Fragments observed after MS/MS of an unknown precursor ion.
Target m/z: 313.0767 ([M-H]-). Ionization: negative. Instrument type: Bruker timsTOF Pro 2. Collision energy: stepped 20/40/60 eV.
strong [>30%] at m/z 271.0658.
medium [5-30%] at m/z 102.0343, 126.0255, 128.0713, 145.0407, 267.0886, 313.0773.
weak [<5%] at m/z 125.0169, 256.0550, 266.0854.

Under [M-H]-, neutral M equals 313.0767 + 1.0073 = 314.0840 Da.
Searched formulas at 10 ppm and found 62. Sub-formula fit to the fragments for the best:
C15H14N4O2S +0.7 ppm, 97%
C13H16FN2O4P +2.6 ppm, 100%
C12H15FN4O3S -2.9 ppm, 100%
Tied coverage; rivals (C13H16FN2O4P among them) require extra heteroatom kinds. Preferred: C15H14N4O2S, +0.7 ppm, RDBE 11.
Main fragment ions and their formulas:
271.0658 C13H11N4OS-, loss of C2H2O
145.0407 C8H5N2O-, loss of C7H8N2OS
126.0255 C5H6N2S-, loss of C10H7N2O2
102.0343 C7H4N-, loss of C8H9N3O2S
Compound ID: N-(4,5-dimethyl-1,3-thiazol-2-yl)-2-(5-methyl-1,3,4-oxadiazol-2-yl)benzamide; molecular formula C15H14N4O2S; SMILES Cc1nnc(-c2ccccc2C(=O)Nc2nc(C)c(C)s2)o1
